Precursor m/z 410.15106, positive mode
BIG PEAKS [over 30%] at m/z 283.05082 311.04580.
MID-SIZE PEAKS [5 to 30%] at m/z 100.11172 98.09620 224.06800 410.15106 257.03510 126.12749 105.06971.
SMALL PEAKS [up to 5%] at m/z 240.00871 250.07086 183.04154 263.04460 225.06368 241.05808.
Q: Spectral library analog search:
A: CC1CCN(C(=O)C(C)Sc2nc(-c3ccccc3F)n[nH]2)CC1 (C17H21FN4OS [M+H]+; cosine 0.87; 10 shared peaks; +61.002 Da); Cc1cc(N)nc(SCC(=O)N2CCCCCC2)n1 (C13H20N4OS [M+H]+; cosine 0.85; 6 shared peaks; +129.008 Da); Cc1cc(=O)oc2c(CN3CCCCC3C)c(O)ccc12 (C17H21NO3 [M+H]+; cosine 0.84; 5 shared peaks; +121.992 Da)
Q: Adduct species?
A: [M+H]+
Q: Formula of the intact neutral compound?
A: C20H22F3N3OS
Q: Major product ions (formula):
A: 311.04580 C14H10F3N2OS+; 283.05082 C13H10F3N2S+; 257.03510 C11H8F3N2S+; 100.11172 C6H14N+; 98.09620 C6H12N+
Q: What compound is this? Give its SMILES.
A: CC1CCCN(C(=O)C(C)Sc2nc(-c3ccccc3)cc(C(F)(F)F)n2)C1
Q: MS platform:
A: Orbitrap ID-X
Q: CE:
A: stepped or merged NCE 20/30/60
